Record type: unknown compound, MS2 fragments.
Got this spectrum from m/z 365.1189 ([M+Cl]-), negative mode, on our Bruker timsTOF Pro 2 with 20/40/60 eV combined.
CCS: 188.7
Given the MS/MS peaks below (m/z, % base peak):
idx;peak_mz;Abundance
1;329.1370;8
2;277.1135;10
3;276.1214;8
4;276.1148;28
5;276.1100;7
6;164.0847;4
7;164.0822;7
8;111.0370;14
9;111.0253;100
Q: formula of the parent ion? C17H19ClFN4O2-. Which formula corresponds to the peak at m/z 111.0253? C6H4FO-. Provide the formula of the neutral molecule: C17H19FN4O2. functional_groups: amide, nitrile, benzene ring, pyrazole, aryl fluoride. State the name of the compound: N-[1-(2-cyanoethyl)-3-methyl-1H-pyrazol-5-yl]-4-(3-fluorophenoxy)butanamide. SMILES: Cc1cc(NC(=O)CCCOc2cccc(F)c2)n(CCC#N)n1.
